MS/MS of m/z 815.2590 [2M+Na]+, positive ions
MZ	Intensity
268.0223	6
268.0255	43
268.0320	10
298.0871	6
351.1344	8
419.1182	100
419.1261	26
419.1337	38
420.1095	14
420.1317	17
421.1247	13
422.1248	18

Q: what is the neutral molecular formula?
C18H24N2O6S
Q: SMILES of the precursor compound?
C1C2CCCCC2N(C(=O)c2ccc(OC)c(S(=O)(=O)NC)c2)C1C(=O)O
Proper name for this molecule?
1-[4-methoxy-3-(methylsulfamoyl)benzoyl]-octahydro-1H-indole-2-carboxylic acid
Instrument:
Bruker timsTOF Pro 2
Collision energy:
60 eV
Collision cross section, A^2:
282.2
